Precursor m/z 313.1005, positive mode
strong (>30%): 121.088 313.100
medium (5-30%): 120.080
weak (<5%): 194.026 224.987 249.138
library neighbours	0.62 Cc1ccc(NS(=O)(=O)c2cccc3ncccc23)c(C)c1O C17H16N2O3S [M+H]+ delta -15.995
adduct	[M+H]+
candidate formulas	C17H16N2O2S (-0.1 ppm), C9H17F5N2O2S (+0.4 ppm), C9H18ClFN6OS (-1.0 ppm), C9H20N4O4S2 (+2.0 ppm); 28 CHNOPSFCl formulas within 5 ppm
formula	C17H16N2O2S
smiles	Cc1ccc(NS(=O)(=O)c2cccc3cccnc23)c(C)c1
instrument	Orbitrap ID-X
collision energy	NCE 20
